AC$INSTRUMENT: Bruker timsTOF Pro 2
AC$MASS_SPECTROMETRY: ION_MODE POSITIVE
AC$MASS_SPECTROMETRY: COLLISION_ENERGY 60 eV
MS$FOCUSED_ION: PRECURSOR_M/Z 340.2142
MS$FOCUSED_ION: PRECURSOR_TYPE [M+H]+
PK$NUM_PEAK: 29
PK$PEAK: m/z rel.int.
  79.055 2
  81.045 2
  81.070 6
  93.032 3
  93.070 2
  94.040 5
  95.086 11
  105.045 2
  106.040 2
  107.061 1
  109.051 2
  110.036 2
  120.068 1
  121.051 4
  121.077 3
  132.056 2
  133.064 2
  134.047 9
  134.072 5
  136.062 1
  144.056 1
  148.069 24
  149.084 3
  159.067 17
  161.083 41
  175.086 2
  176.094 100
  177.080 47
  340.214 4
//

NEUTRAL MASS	339.2059
PRECURSOR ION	C19H26N5O+
FRAGMENTS	176.094 C8H10N5+; 161.083 C8H9N4+; 159.067 C8H7N4+
FORMULA	C19H25N5O
RDBE	10
GROUPS	aniline nitrogen; pyrimidine
SMILES	Nc1nc(C2CC2)ncc1-c1noc(C2CCC3CCCCC3C2)n1
